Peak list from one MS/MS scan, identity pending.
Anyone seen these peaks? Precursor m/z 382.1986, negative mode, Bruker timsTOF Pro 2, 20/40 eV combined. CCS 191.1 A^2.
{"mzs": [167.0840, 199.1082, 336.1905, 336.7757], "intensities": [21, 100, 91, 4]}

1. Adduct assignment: [M+HCOO]-
2. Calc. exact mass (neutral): 337.2002
3. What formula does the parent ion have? C18H28N3O6-
4. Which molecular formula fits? C17H27N3O4
5. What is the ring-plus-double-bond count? 6
6. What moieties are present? amide; lactam; methoxy
7. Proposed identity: N-[(3,5-diethyl-1,2-oxazol-4-yl)methyl]-2-(3-methoxy-2-oxoazepan-1-yl)acetamide
8. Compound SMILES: O=C1C(OC)CCCCN1CC(=O)NCc1c(CC)noc1CC
